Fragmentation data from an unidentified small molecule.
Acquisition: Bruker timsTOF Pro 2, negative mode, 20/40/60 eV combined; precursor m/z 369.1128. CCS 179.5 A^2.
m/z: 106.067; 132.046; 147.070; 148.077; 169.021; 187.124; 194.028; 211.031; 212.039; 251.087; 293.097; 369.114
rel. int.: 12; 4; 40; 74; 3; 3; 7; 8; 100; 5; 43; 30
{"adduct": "[M-H]-", "formula": "C16H22N2O6S", "smiles": "O(C)CC1(C(=O)O)CCCN1S(=O)(=O)c1cc(NC(C)=O)ccc1C"}
